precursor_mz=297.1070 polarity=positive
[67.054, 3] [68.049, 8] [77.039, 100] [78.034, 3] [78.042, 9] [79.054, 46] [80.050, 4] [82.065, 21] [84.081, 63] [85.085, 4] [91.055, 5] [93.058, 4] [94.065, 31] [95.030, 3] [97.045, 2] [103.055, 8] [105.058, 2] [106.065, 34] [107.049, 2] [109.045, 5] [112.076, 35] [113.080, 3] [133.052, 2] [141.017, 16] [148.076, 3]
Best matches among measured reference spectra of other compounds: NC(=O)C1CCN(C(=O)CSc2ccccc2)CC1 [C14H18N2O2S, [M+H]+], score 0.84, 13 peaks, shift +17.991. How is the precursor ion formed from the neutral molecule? [M+H]+. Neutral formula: C14H17FN2O2S. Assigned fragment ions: 141.017 C7H6FS+; 112.076 C6H10NO+; 106.065 C7H8N+; 94.065 C6H8N+; 84.081 C5H10N+; 82.065 C5H8N+; 79.054 C6H7+; 77.039 C6H5+. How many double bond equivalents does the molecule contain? 7. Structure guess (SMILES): NC(=O)C1CCN(C(=O)CSc2cccc(F)c2)CC1. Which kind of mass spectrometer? Bruker timsTOF Pro 2. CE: 60 eV. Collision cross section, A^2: 164.6.
